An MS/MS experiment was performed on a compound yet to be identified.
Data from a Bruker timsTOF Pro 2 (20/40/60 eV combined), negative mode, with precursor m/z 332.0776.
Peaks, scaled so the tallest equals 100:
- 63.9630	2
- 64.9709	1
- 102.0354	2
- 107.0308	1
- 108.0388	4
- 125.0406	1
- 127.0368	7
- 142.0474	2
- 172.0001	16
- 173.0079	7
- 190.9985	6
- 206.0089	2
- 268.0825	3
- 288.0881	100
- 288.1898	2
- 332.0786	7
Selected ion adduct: [M-H]-
Write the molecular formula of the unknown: C14H17F2NO4S
What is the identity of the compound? 2-{1-[3-(difluoromethyl)benzenesulfonyl]piperidin-2-yl}acetic acid
Please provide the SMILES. O=C(O)CC1CCCCN1S(=O)(=O)c1cccc(C(F)F)c1
